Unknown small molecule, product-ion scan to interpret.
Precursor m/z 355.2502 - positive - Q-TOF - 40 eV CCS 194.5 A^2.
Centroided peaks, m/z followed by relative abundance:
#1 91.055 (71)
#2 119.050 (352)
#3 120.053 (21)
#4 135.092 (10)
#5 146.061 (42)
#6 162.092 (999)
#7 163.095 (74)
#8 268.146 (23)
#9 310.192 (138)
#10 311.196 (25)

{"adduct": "[M+H]+", "formula": "C21H30N4O", "name": "dimethyl({2-[4-(1-propyl-1H-pyrazol-5-yl)piperidine-1-carbonyl]phenyl}methyl)amine", "smiles": "CCCn1nccc1C1CCN(C(=O)c2ccccc2CN(C)C)CC1"}
